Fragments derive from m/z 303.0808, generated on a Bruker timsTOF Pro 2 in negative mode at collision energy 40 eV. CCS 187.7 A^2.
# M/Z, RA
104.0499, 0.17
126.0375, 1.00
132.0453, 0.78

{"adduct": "[M-H]-", "formula": "C15H16N2O3S", "fragments": "132.0453 C8H6NO-; 126.0375 C6H8NS-; 104.0499 C7H6N-", "smiles": "CC(C)c1ncc(C(=O)Nc2ccc(CC(=O)O)cc2)s1"}
